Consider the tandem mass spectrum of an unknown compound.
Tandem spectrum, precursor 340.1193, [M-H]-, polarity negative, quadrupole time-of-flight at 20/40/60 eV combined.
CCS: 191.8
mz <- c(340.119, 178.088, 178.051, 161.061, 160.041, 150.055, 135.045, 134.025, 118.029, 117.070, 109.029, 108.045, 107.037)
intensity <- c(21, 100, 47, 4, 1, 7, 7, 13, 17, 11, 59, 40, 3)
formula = C19H19NO5
smiles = Cc1cccc(C(CC(=O)O)NC(=O)C2COc3ccccc3O2)c1
name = 3-[(2,3-dihydro-1,4-benzodioxin-2-yl)formamido]-3-(3-methylphenyl)propanoic acid
